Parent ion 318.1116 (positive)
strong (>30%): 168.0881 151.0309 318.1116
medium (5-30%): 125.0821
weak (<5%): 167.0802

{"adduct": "[M+H]+", "formula": "C15H16ClN5O", "fragments": "168.0881 C6H10N5O+; 151.0309 C9H8Cl+; 125.0821 C5H9N4+", "smiles": "O=C(NC1CCc2c(Cl)cccc21)N1CCn2cnnc2C1", "instrument": "Orbitrap ID-X", "collision_energy": "NCE 20"}
